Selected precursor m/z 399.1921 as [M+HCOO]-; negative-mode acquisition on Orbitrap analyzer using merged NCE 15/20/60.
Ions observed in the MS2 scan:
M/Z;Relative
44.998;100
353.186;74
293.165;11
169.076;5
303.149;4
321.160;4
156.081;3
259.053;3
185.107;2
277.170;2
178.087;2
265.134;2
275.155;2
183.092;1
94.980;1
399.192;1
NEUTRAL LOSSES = CH2O2 (formic acid from the adduct) to 353.186
FORMULA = C21H26N2O3
CLASS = Yohimbine alkaloids
SMILES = C12CCC(O)C(C(=O)OC)C1CC1c3[nH]c4ccccc4c3CCN1C2
